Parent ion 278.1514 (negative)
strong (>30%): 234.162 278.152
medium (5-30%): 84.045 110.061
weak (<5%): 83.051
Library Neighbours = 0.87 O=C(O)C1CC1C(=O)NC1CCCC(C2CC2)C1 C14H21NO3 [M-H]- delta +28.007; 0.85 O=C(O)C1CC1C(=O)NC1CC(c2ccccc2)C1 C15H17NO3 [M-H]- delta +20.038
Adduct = [M-H]-
Candidate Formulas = C14H21N3O3 (+1.4 ppm), C12H26NO4P (-4.5 ppm), C14H24ClF2N (+7.7 ppm); 10 CHNOPSFCl formulas within 10 ppm
Formula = C14H21N3O3
Fragments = 234.162 C13H20N3O-, 110.061 C6H8NO-, 84.045 C4H6NO-
Groups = carboxylic acid; amide; pyrazole
Name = 2-{[1-(1,3,5-trimethyl-1H-pyrazol-4-yl)propan-2-yl]carbamoyl}cyclopropane-1-carboxylic acid
Smiles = Cc1nn(C)c(C)c1CC(C)NC(=O)C1CC1C(=O)O
Instrument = Bruker timsTOF Pro 2
Collision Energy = stepped 20/40/60 eV
Ccs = 167.5
